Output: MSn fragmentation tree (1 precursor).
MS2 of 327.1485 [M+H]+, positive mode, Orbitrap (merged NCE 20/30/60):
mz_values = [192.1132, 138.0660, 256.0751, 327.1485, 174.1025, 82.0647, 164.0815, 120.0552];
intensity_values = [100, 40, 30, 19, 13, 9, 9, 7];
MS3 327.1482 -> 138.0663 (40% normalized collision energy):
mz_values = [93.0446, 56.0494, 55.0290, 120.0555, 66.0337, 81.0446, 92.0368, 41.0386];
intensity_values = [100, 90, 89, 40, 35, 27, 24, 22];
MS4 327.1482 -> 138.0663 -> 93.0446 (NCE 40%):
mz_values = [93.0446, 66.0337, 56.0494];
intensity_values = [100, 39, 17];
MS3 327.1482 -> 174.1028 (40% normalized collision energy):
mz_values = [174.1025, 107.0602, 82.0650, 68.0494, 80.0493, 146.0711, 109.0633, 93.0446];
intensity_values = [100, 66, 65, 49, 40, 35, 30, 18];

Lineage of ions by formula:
C14H23N4O3S+ -(C8H15NO2S)-> C6H8N3O+ -(CH3NO)-> C5H5N2+
C14H23N4O3S+ -(C4H11NO3S)-> C10H12N3+
Formula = C14H22N4O3S
Smiles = O=S(=O)(C1CCN(c2nccc(CO)n2)CC1)N1CCCC1
